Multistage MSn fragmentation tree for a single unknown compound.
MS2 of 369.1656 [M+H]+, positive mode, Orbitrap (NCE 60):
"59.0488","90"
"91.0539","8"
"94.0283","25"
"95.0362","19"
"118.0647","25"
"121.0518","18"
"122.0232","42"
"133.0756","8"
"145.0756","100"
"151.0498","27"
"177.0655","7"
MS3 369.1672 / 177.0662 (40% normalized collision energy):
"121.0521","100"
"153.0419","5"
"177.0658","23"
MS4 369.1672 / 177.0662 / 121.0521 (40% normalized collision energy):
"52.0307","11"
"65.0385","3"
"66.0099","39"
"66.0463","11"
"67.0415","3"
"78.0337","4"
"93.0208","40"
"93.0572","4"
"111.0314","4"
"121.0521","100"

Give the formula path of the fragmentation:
C18H21N6O3+, minus C9H12N4O gives C9H9N2O2+, minus C2H2NO gives C7H7NO+
{"formula": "C18H20N6O3", "smiles": "COCCOc1cc(C(=O)NCc2nnnn2-c2ccc(C)cc2)ccn1"}
